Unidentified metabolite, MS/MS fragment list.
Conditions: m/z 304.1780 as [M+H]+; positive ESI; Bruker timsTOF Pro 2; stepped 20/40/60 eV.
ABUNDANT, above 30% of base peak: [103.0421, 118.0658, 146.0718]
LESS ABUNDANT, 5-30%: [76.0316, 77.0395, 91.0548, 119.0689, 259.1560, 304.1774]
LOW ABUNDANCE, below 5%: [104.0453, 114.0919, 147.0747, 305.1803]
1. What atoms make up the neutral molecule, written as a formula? C15H21N5O2
2. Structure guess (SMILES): COCC1(C(N)=O)CCCN1Cc1ccc2c(c1)nnn2C
3. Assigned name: 2-(methoxymethyl)-1-[(1-methyl-1H-1,2,3-benzotriazol-5-yl)methyl]pyrrolidine-2-carboxamide
